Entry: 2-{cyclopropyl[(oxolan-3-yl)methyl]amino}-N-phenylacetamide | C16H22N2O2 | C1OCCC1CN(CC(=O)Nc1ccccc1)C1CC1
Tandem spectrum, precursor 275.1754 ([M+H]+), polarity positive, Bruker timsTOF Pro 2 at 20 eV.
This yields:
72.081 (int. 205) C4H10N+ | 83.050 (int. 49) C5H7O+ | 84.081 (int. 49) C5H10N+ | 106.066 (int. 156) C7H8N+ | 154.124 (int. 24) C9H16NO+ | 205.134 (int. 1000) C12H17N2O+ | 275.176 (int. 51) C16H23N2O2+
